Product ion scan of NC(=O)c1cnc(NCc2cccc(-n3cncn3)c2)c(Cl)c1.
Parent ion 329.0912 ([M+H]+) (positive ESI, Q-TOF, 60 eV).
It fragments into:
major (over 30%) | 158.0718, 131.0609, 104.0500, 89.0394, 77.0394
moderate (5 to 30%) | 103.0546, 102.0467
minor (up to 5%) | 157.0637, 111.9954, 102.0341
